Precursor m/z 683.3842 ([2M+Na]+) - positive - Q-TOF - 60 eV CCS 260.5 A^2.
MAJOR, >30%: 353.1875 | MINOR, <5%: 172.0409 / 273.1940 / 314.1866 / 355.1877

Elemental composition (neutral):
C16H30N2O3S
Any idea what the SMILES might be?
CC(C)C1CCC(CNC(=O)N2CCC(S(C)(=O)=O)C2)CC1
Compound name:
3-methanesulfonyl-N-{[4-(propan-2-yl)cyclohexyl]methyl}pyrrolidine-1-carboxamide
